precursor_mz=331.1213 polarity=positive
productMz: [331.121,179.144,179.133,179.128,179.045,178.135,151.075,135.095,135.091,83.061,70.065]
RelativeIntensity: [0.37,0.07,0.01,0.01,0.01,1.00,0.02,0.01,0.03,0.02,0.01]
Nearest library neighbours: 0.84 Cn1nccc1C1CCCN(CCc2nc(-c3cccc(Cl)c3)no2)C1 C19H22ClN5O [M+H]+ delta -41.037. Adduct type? [M+H-NH3]+. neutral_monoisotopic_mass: 347.1416. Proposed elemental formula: C16H21N5O2S. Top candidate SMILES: s1ccc(C(N)=O)c1NC(=O)CN1CCC(c2cnn(C)c2)CC1. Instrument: Bruker timsTOF Pro 2. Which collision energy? 20 eV. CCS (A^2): 182.4.
